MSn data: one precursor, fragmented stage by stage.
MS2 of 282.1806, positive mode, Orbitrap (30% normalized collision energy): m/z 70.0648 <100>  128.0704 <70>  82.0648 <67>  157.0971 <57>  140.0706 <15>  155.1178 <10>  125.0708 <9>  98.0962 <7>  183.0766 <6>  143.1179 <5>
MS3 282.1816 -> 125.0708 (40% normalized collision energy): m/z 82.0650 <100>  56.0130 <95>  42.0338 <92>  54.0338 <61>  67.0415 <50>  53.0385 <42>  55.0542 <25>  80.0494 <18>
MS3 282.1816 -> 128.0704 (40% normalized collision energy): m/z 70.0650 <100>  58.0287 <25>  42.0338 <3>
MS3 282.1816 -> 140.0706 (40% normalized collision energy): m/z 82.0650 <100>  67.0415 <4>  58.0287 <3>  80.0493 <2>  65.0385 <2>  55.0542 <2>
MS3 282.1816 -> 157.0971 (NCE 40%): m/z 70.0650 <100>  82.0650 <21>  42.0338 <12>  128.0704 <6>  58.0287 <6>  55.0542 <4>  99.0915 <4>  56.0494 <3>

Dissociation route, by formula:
C14H24N3O3+ -(C8H15NO2)-> C6H9N2O+
C14H24N3O3+ -(C8H14N2O)-> C6H10NO2+
C14H24N3O3+ -(C7H14N2O)-> C7H10NO2+
C14H24N3O3+ -(C7H11NO)-> C7H13N2O2+
Give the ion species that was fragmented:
[M+H]+
Formula:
C14H23N3O3
Structure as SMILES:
O=C1COC2(CCN(C(=O)NC3CCCCC3)CC2)N1
Name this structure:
N-cyclohexyl-3-oxo-1-oxa-4,8-diazaspiro[4.5]decane-8-carboxamide
